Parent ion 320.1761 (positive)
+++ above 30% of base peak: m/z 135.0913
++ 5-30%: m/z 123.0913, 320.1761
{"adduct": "[M+H]+", "formula": "C20H21N3O", "fragments": "135.0913 C8H11N2+, 123.0913 C7H11N2+", "smiles": "O=C(Cc1cccc2ccccc12)NCc1cnn2c1CCCC2", "instrument": "Orbitrap ID-X", "collision_energy": "NCE 30"}
